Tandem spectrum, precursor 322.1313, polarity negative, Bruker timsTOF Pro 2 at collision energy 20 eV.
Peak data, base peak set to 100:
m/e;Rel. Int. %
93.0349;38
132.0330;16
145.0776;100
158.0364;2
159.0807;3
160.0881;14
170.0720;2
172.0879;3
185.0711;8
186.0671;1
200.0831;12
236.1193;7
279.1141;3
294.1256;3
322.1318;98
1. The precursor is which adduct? [M-H]-
2. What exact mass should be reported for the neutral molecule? 323.1382
3. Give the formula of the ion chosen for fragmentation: C17H16N5O2-
4. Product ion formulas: 93.0349 C6H5O-
5. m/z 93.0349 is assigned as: C6H5O-
6. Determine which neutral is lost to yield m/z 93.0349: C11H11N5O
7. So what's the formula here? C17H17N5O2
8. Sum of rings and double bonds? 12
9. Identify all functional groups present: amide; benzene ring
10. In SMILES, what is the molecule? CCc1nnnn1-c1ccccc1NC(=O)COc1ccccc1
